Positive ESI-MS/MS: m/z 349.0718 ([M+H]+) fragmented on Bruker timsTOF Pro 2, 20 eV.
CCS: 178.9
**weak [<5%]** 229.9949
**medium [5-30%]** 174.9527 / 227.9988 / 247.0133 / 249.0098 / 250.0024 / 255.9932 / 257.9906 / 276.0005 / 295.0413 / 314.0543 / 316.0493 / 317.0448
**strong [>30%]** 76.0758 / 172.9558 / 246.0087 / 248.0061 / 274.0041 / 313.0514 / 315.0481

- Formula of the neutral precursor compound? C14H18Cl2N2O4
- Molecular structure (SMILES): CC(CO)NC(=O)C(NC(=O)c1cc(Cl)ccc1Cl)C(C)O
